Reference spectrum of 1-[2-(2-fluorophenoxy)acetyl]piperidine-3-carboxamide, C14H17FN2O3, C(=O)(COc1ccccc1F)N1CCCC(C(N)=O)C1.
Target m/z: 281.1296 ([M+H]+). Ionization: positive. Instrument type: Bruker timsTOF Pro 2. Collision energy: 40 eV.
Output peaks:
ProductMz	norm. int.	Ion
84.081	48	C5H10N+
94.065	100	C6H8N+
95.029	21	C6H4F+
97.045	46	C6H6F+
97.089	20	C6H11N+
125.040	69	C7H6FO+
126.091	27	C7H12NO+
152.071	70	C8H10NO2+
